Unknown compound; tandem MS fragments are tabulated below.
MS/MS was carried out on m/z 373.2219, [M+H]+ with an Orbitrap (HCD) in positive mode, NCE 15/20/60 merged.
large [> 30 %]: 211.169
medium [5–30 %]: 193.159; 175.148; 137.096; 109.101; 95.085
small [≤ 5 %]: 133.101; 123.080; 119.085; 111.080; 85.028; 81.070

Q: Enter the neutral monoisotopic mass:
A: 372.2148
Q: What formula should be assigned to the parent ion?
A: C19H33O7+
Q: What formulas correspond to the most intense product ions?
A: 211.169 C13H23O2+, 193.159 C13H21O+, 175.148 C13H19+, 137.096 C9H13O+, 123.080 C8H11O+, 109.101 C8H13+, 95.085 C7H11+, 85.028 C4H5O2+
Q: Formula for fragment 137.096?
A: C9H13O+
Q: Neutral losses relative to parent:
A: C6H10O5 (an anhydrohexose) to 211.169, C6H12O6 (a hexose) to 193.159
Q: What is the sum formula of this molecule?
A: C19H32O7
Q: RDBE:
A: 4
Q: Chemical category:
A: Lipids and lipid-like molecules > Fatty Acyls > Fatty acyl glycosides
Q: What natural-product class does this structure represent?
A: Terpenoids; Apocarotenoids; Megastigmanes
Q: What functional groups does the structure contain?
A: ketone; alcohol; glycoside
Q: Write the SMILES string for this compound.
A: CC1=C(CCC(C)OC2OC(CO)C(O)C(O)C2O)C(C)(C)CCC1=O
Q: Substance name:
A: Megastigm-5-en-4-one 9-glucoside
